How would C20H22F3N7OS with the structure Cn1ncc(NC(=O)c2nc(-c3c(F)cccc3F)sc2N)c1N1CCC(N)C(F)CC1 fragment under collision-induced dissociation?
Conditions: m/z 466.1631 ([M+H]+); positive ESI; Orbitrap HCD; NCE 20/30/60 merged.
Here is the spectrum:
above 30% of base peak	99.9849	257.0194	191.1293	71.9900	211.1358
5-30%	183.1043	139.0979	194.1090	228.1623	449.1380	466.1642	110.0711	96.0554	116.0869	108.0554	421.1064
